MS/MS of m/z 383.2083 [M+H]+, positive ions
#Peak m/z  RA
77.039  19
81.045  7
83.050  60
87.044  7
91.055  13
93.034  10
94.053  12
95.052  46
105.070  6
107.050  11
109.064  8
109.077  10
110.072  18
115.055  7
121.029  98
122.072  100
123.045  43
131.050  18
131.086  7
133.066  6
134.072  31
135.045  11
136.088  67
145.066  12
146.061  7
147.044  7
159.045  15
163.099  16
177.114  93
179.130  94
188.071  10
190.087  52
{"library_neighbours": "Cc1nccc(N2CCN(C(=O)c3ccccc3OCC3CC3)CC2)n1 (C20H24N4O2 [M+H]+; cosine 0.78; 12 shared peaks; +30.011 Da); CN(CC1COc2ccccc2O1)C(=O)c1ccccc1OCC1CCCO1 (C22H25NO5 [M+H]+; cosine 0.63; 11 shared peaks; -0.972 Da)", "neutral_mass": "382.2005", "formula": "C21H26N4O3", "fragments": "190.087 C11H12NO2+, 179.130 C9H15N4+, 177.114 C9H13N4+, 136.088 C7H10N3+, 123.045 C7H7O2+, 122.072 C6H8N3+, 121.029 C7H5O2+, 83.050 C5H7O+", "smiles": "c1(OCC2CCCO2)ccccc1C(=O)N1CCN(c2ccnc(C)n2)CC1", "name": "2-methyl-4-(4-{2-[(oxolan-2-yl)methoxy]benzoyl}piperazin-1-yl)pyrimidine", "instrument": "Bruker timsTOF Pro 2", "collision_energy": "60 eV", "ccs": "183.1"}
